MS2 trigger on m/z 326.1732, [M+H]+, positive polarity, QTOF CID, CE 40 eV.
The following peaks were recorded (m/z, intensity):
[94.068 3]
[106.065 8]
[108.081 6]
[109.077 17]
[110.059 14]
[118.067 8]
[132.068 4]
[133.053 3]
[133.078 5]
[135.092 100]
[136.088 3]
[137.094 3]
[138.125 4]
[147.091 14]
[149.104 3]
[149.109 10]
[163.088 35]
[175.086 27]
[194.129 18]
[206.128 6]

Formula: C16H19N7O
Smiles: Cc1c(C2C(CNc3cnc(C#N)cn3)CC(=O)N2C)cnn1C
